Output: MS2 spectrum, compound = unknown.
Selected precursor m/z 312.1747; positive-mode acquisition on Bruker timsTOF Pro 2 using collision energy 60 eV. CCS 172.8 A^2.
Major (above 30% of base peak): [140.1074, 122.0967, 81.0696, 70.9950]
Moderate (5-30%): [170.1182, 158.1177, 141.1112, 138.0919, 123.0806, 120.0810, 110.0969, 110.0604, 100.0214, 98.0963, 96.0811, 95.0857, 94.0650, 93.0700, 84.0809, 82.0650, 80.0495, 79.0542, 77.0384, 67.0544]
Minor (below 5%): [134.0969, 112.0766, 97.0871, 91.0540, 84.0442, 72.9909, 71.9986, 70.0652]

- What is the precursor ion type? [M+H]+
- Chemical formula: C15H25N3O2S
- Structure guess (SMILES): CC(C)(C)OC(=O)CCC1CCCCN1Cc1csnn1
